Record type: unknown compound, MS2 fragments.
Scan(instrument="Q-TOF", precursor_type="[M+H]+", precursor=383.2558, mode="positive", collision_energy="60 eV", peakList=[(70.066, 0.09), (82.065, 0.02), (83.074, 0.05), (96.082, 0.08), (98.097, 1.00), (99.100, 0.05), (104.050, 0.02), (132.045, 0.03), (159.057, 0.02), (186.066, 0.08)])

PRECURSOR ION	C21H31N6O+
FRAGMENTS	186.066 C10H8N3O+; 98.097 C6H12N+; 96.082 C6H10N+; 83.074 C5H9N+; 70.066 C4H8N+
FORMULA	C21H30N6O
SMILES	n1(-c2ccc(C(=O)NC3CCN(C4CCN(C)CC4)CC3)c(C)c2)cncn1
